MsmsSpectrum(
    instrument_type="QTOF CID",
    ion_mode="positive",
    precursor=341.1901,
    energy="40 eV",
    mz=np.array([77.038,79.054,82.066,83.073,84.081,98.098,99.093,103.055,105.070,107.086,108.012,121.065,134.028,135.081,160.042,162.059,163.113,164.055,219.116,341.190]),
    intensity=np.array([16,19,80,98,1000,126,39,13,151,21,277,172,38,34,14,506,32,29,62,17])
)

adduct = [M+H]+
neutral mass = 340.1821
precursor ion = C17H29N2O3S+
fragments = 162.059 C6H12NO2S+, 121.065 C8H9O+, 108.012 C2H6NO2S+, 105.070 C8H9+, 98.098 C6H12N+, 84.081 C5H10N+, 83.073 C5H9N+, 82.066 C5H8N+
diagnostic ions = 84.081 = tetrahydropyridinium (piperidine type)
formula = C17H28N2O3S
rdbe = 5
groups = secondary amine, sulfonamide, benzene ring, piperidine
name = N-[1-(2,6-dimethylphenoxy)propan-2-yl]-1-methanesulfonylpiperidin-4-amine
smiles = Cc1cccc(C)c1OCC(C)NC1CCN(S(C)(=O)=O)CC1
